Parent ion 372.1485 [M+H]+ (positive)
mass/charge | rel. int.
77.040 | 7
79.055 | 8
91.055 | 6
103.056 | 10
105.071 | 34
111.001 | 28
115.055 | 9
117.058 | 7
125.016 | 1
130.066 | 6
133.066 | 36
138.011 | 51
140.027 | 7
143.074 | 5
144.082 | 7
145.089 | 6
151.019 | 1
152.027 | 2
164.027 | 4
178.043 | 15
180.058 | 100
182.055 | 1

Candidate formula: C20H22ClN3O2. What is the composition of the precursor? C20H23ClN3O2+. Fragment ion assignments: 180.058 C10H11ClN+; 138.011 C7H5ClN+; 133.066 C9H9O+; 111.001 C6H4Cl+; 105.071 C8H9+. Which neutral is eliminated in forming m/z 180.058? C10H12N2O2. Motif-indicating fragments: 77.040 = phenyl. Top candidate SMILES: O=C(NC1CCN(c2cccc(Cl)c2)C1)NC1c2ccccc2CC1O. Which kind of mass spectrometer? Bruker timsTOF Pro 2. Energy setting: 60 eV. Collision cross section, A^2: 193.0.
